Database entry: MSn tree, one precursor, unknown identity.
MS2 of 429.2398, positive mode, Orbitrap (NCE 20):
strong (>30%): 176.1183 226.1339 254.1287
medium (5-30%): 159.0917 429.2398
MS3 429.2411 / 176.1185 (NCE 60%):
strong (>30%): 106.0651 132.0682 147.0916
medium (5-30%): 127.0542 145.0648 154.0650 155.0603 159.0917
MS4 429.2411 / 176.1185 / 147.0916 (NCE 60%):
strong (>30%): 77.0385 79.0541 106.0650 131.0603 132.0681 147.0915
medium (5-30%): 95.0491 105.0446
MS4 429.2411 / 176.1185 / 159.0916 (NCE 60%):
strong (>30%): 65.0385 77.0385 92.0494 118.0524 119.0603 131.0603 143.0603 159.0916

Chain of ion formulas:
C25H29N6O+, minus C15H15N3O gives C10H14N3+, minus CH3N gives C9H11N2+
C25H29N6O+, minus C15H15N3O gives C10H14N3+, minus H3N gives C10H11N2+
Question: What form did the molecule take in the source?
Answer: [M+H]+
Question: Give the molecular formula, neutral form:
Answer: C25H28N6O
Question: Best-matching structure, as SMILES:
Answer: Cc1cc(C)nc(NC(Cc2ccccc2)C(=O)NCCc2nc3ccccc3n2C)n1
